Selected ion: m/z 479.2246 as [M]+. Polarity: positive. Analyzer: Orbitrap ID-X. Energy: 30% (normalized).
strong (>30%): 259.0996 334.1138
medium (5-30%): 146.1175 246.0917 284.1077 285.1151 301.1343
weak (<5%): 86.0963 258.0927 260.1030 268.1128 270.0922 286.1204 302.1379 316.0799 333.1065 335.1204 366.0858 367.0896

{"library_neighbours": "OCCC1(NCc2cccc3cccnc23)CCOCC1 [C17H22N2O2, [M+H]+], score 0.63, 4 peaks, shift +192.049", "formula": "C27H33N3O3S"}
